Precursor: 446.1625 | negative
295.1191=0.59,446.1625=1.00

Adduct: [M-H]-
Neutral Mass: 447.1707
Candidate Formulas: C17H34ClNO8S (+0.9 ppm), C24H22FN5O3 (-2.0 ppm), C16H29ClF3N5O2S (+3.4 ppm), C19H25F4N5OS (-4.1 ppm); 90 CHNOPSFCl formulas within 5 ppm
Formula: C24H22FN5O3
Fragments: 295.1191 C16H15N4O2-
Smiles: COc1ccc(-c2cc3nc4c(c(=O)n3[nH]2)CN(C(=O)NCc2cccc(F)c2)CC4)cc1
Instrument: Orbitrap ID-X
Collision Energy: NCE 20
